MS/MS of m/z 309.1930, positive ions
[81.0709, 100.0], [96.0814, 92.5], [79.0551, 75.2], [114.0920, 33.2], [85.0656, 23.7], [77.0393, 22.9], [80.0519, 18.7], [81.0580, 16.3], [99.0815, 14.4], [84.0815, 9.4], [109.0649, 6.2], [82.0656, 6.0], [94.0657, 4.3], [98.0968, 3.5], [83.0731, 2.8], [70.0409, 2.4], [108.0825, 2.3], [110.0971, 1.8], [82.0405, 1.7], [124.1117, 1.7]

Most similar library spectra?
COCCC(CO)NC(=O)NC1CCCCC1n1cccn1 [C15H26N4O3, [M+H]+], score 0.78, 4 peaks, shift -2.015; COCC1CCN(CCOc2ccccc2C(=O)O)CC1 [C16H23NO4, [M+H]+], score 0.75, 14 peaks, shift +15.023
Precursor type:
[M+H]+
Calc. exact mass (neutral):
308.1848
Anyone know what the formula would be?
C15H24N4O3
The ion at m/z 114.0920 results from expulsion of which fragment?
C9H13N3O2
Please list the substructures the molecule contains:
amide; alcohol; piperidine
Suggested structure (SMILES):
O=C(N1CCCC(O)(Cn2ccnn2)C1)C1(O)CCCCC1
MS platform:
Bruker timsTOF Pro 2
CE:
60 eV
CCS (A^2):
169.3
